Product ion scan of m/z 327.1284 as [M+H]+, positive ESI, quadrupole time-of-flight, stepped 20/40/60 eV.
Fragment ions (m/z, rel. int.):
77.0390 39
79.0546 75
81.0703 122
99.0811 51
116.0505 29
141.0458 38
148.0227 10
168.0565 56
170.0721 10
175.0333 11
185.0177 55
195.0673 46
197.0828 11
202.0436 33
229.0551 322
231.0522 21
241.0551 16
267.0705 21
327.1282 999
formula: C17H18N4OS
smiles: c1ccc(-n2ncc3c(SCC4CCCCO4)ncnc32)cc1
